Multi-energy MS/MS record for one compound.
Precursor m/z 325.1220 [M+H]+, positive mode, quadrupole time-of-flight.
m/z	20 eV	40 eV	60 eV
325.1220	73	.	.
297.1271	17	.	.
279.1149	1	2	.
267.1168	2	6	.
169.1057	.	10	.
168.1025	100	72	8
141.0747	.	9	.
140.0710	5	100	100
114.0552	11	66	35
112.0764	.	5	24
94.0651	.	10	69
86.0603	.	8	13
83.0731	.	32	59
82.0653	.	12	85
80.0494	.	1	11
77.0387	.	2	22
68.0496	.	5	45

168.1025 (C9H14NO2+) dominates at low energy and 140.0710 (C7H10NO2+) at high energy.
Main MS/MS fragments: 297.1271 C14H21N2O3S+; 168.1025 C9H14NO2+; 140.0710 C7H10NO2+; 114.0552 C5H8NO2+; 112.0764 C6H10NO+; 94.0651 C6H8N+; 86.0603 C4H8NO+; 83.0731 C5H9N+. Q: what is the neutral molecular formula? C15H20N2O4S. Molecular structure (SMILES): O=C1OCCC1N1CCCC(NS(=O)(=O)c2ccccc2)C1.
